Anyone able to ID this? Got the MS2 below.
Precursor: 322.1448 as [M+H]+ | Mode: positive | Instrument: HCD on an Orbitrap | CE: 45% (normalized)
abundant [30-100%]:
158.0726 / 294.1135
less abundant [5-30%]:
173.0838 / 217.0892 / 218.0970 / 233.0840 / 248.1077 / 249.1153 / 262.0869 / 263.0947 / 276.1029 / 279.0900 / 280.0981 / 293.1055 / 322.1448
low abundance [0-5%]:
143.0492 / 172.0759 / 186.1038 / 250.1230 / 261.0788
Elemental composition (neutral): C20H19NO3
What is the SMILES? CCOC(=O)c1cccc(Nc2cc(OC)cc3ccccc23)c1
What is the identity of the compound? CDC25B-IN-1
